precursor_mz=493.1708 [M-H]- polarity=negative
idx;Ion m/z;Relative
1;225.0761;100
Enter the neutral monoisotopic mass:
494.1788
Neutral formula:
C24H30O11
Can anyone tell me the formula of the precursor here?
C24H29O11-
Annotate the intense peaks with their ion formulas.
225.0761 C11H13O5-
m/z 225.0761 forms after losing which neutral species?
C13H16O6
Class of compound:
Organic oxygen compounds > Organooxygen compounds > Carbohydrates and carbohydrate conjugates
Contained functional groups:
ester, phenol, alcohol, glycoside, benzene ring
Please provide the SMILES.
CC(O)C(O)(Cc1ccc(O)cc1)C(=O)OCc1ccc(OC2OC(CO)C(O)C(O)C2O)cc1
Compound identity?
challenge-204
Instrument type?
Orbitrap ID-X
CE:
20% (normalized)
